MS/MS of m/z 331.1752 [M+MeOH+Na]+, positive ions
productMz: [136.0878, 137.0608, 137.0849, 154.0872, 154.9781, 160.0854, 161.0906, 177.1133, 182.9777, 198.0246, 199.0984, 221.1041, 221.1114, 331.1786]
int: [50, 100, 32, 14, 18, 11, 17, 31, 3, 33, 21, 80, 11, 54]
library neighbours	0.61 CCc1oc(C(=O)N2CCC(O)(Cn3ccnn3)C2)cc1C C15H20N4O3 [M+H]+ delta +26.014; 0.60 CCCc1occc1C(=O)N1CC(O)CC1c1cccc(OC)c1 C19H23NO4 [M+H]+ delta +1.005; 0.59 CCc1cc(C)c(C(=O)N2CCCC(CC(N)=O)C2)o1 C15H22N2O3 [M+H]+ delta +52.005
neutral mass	276.1586
candidate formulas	C13H25ClN2O2 (-2.5 ppm), C14H20N4O2 (+4.1 ppm), C11H24N4O2S (-8.1 ppm); 11 CHNOPSFCl formulas within 10 ppm
formula	C14H20N4O2
precursor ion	C15H24N4NaO3+
smiles	O=C(C1CCCCO1)N1CCN(c2ncccn2)CC1
instrument	Bruker timsTOF Pro 2
collision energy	stepped 20/40/60 eV
